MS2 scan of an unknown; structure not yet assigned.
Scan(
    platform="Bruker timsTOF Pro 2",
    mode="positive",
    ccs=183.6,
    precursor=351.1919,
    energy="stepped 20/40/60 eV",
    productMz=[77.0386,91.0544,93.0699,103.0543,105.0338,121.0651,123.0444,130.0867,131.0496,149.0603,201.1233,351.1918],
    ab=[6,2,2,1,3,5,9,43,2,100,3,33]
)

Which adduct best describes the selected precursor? [M+H]+. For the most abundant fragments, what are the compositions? 149.0603 C9H9O2+; 130.0867 C6H12NO2+; 123.0444 C7H7O2+; 121.0651 C8H9O+; 77.0386 C6H5+. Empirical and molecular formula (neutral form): C18H26N2O5. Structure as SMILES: CCN(Cc1ccc2c(c1)OCCO2)C(=O)CN1CC(O)CC1CO.
